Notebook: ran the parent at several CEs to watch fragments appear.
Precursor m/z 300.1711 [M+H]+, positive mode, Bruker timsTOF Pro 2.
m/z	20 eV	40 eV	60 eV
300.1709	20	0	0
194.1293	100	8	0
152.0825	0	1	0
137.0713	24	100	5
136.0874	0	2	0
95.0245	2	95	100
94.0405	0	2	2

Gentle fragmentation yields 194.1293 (C10H16N3O+) as the main ion, while stronger fragmentation makes 95.0245 (C4H3N2O+) the main ion.
fragments	194.1293 C10H16N3O+, 137.0713 C7H9N2O+, 95.0245 C4H3N2O+
formula	C17H21N3O2
smiles	CC1CN(C(=O)c2ccn(C(C)C)n2)Cc2ccccc2O1
